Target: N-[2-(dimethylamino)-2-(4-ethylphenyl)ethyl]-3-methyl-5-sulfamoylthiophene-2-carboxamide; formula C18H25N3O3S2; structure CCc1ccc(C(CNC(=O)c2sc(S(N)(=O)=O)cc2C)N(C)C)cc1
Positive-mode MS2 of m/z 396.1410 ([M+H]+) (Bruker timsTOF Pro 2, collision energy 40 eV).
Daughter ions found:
mz_array <- c(203.9791, 186.9525, 205.9749, 122.9905)
intensity_array <- c(100, 14, 10, 3)
